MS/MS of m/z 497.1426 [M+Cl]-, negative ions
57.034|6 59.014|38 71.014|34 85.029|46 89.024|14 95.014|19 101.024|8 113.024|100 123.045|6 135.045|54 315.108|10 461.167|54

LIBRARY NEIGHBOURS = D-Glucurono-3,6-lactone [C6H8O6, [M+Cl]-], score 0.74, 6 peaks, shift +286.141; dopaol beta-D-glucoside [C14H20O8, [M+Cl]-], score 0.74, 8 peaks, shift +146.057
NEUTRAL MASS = 462.1737
CANDIDATE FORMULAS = C10H27F5N10OS2 (+0.2 ppm), C20H30O12 (-1.1 ppm), C19H33F3O5S2 (+2.3 ppm), C15H29F6N2O5P (+3.0 ppm), C19H34ClF2O6P (-3.8 ppm); 130 CHNOPSFCl formulas within 5 ppm
FORMULA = C20H30O12
PRECURSOR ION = C20H30ClO12-
FRAGMENTS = 461.167 C20H29O12-; 135.045 C8H7O2-; 113.024 C5H5O3-; 95.014 C5H3O2-; 89.024 C3H5O3-; 85.029 C4H5O2-; 71.014 C3H3O2-; 59.014 C2H3O2-
SMILES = CC1OC(OC2C(O)C(CO)OC(OCCc3ccc(O)c(O)c3)C2O)C(O)C(O)C1O
NAME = Verbasoside
REPORTED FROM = Rehmannia glutinosa, Barleria strigosa, Phyla dulcis, among others
INSTRUMENT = Orbitrap ID-X, MSn scans merged into one pseudo-MS2
COLLISION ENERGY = merged NCE 15/20/40/60
